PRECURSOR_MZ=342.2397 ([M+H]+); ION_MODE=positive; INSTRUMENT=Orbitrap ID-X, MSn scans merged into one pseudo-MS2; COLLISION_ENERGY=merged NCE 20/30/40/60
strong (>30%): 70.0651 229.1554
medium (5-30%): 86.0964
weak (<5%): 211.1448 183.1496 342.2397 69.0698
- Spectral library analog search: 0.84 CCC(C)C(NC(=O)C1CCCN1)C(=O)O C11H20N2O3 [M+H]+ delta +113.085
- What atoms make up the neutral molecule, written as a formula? C17H31N3O4
- Annotated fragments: 229.1554 C11H21N2O3+; 86.0964 C5H12N+; 70.0651 C4H8N+
- Class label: Amino acids, peptides, and analogues
- Natural-product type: Amino acids and Peptides; Small peptides; Dipeptides
- Library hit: diprotin A
- Give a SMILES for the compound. CCC(C)C(N)C(=O)N1CCCC1C(=O)NC(C(=O)O)C(C)CC
